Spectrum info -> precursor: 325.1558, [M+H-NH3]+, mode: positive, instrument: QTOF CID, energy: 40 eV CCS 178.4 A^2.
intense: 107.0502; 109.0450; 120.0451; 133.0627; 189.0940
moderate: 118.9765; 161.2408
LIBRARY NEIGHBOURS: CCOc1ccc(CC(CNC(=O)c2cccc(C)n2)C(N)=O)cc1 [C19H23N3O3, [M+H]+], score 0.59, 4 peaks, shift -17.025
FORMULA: C19H23N3O3
FRAGMENTS: 189.0940 C12H13O2+, 120.0451 C7H6NO+, 107.0502 C7H7O+
SMILES: CCOc1ccc(CC(CNC(=O)Nc2ccccc2)C(N)=O)cc1
